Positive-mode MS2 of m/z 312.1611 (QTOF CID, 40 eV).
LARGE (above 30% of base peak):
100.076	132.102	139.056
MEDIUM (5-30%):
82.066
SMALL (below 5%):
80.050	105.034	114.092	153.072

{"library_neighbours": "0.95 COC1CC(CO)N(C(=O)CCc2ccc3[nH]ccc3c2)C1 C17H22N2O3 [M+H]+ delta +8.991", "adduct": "[M+H]+", "formula": "C16H22FNO4", "fragments": "153.072 C9H10FO+; 139.056 C8H8FO+; 132.102 C6H14NO2+; 114.092 C6H12NO+; 100.076 C5H10NO+; 82.066 C5H8N+", "name": "3-(3-fluoro-4-methoxyphenyl)-1-[(2S,4R)-2-(hydroxymethyl)-4-methoxypyrrolidin-1-yl]propan-1-one", "smiles": "COc1ccc(CCC(=O)N2CC(OC)CC2CO)cc1F"}
